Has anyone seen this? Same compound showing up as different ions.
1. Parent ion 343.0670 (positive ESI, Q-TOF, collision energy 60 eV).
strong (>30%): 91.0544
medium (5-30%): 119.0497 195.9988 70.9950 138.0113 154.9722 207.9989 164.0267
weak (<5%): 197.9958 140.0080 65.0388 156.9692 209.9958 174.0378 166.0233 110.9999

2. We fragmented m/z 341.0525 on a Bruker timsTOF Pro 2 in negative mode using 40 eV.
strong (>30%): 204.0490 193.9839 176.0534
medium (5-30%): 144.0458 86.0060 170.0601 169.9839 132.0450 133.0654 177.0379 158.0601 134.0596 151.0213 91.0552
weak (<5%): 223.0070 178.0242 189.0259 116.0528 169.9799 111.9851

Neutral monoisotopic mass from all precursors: 342.0597 from 343.0670 as [M+H]+, 342.0598 from 341.0525 as [M-H]-.
Best-fit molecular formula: C18H15ClN2OS
Identify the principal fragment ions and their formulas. from the [M+H]+ precursor, 207.9989 C10H7ClNS+; 195.9988 C9H7ClNS+; 119.0497 C8H7O+; 91.0544 C7H7+
Proposed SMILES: Cc1ccccc1C(=O)NCc1cnc(-c2ccc(Cl)cc2)s1
